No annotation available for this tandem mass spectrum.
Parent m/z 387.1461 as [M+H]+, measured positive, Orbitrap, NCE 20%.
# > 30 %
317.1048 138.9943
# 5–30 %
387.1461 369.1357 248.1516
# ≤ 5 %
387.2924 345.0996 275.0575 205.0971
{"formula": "C21H23ClN2O3", "smiles": "CCCN1C(=O)C(C)(C)COc2ccc(NC(=O)c3ccc(Cl)cc3)cc21"}
